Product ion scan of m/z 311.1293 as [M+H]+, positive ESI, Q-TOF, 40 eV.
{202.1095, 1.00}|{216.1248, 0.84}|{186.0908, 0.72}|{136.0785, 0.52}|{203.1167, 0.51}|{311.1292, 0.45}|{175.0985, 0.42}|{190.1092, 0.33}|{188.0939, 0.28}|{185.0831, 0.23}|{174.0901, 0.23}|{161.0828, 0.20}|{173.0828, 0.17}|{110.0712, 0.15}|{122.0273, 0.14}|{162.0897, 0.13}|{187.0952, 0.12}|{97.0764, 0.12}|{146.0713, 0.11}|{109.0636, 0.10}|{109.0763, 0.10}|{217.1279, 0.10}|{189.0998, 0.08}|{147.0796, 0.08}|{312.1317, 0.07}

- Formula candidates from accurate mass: C16H19FO5 (+1.2 ppm), C12H18N6O2S (+2.7 ppm), C9H17ClF2N8 (-4.0 ppm), C14H19ClN4O2 (+7.6 ppm), C9H22N6O2S2 (-8.2 ppm); 43 CHNOPSFCl formulas within 10 ppm
- Give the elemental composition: C12H18N6O2S
- Which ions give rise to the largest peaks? 216.1248 C11H14N5+, 202.1095 C10H12N5+, 175.0985 C9H11N4+
- functional_groups: sulfonamide, pyrazole
- Inferred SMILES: Cc1cc(C)n(-c2cncc(NCCNS(C)(=O)=O)n2)n1
- Record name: N-(2-{[6-(3,5-dimethyl-1H-pyrazol-1-yl)pyrazin-2-yl]amino}ethyl)methanesulfonamide
